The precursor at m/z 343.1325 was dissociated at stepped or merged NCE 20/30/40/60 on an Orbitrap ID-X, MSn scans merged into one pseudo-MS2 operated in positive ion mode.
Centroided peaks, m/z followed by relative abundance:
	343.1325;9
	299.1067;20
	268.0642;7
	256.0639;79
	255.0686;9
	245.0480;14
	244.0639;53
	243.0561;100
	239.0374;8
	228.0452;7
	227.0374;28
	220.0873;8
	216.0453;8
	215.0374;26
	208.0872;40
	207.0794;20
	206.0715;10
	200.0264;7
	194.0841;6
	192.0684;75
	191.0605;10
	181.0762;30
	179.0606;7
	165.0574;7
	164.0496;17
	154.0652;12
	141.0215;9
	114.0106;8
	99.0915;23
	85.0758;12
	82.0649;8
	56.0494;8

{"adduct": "[M+H]+", "formula": "C18H19ClN4O", "fragments": "256.0639 C14H11ClN3+, 244.0639 C13H11ClN3+, 227.0374 C13H8ClN2+, 215.0374 C12H8ClN2+, 208.0872 C13H10N3+, 192.0684 C13H8N2+, 181.0762 C12H9N2+, 99.0915 C5H11N2+", "class": "Benzodiazepines / Dibenzodiazepines", "name": "Clozapine N-oxide", "smiles": "C[N+]1([O-])CCN(C2=Nc3cc(Cl)ccc3Nc3ccccc32)CC1"}
